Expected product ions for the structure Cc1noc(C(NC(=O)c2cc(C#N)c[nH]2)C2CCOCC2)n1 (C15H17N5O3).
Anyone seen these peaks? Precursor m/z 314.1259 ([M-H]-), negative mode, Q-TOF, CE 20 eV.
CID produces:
91.031 9 C5H3N2-
134.036 24 C6H4N3O-
200.083 20 C11H10N3O-
226.062 31 C12H8N3O2-
230.094 88 C12H12N3O2-
255.089 11 C13H11N4O2-
273.100 30 C13H13N4O3-
314.126 100 C15H16N5O3-
CCS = 182.1
